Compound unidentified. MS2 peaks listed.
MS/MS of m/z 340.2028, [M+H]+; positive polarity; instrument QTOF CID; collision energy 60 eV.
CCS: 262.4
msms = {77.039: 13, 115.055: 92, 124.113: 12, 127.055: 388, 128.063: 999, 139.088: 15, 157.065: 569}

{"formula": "C20H25N3O2", "smiles": "O=C(NC(c1ccccc1)c1ccco1)N1CCC(N2CCCC2)C1"}
